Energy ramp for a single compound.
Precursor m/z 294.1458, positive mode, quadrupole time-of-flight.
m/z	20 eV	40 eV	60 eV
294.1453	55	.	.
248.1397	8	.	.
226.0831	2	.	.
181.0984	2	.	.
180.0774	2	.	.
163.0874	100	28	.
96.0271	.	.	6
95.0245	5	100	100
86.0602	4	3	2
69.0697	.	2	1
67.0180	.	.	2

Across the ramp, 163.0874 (C9H11N2O+) is the base peak at the low end and 95.0245 (C4H3N2O+) at the high end.
Adduct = [M+H]+
Fragments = 163.0874 C9H11N2O+, 95.0245 C4H3N2O+
Formula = C14H19N3O4
Smiles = C(=O)(c1ccn(C2CCCC2)n1)N1CCOC(C(=O)O)C1
